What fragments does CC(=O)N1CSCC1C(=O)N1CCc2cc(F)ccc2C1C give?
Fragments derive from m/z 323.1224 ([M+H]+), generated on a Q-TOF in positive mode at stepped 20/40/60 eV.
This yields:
strong (>30%): 88.022 130.033 158.028
medium (5-30%): 149.076 166.103
weak (<5%): 109.045 132.029 160.023 281.113
